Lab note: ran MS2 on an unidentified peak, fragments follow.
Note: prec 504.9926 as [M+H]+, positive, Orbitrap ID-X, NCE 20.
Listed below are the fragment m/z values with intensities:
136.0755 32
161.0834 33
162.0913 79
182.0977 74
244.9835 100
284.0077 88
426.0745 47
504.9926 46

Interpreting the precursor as [M+H]+ gives M = 504.9926 - 1.0073, i.e. 503.9853 Da.
Elemental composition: C22H19Br2FN2O, +1.0 ppm, RDBE 13.
With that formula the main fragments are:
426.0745 C22H20BrFN2O+, loss of a bromine radical (Br)
244.9835 C12H8BrN+, loss of C10H12BrFNO
182.0977 C10H13FNO+, loss of C12H7Br2N
162.0913 C10H12NO+, loss of C12H8Br2FN
161.0834 C10H11NO+, loss of C12H9Br2FN
Fragment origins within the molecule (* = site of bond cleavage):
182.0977 *CC(F)CNc1cccc(OC)c1
162.0913 *CC(*)CNc1cccc(OC)c1
161.0834 *CC(*)CNc1cccc(OC)c1
Thus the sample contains P7C3-A20 (C22H19Br2FN2O), drawn as COc1cccc(NCC(F)Cn2c3ccc(Br)cc3c3cc(Br)ccc32)c1.
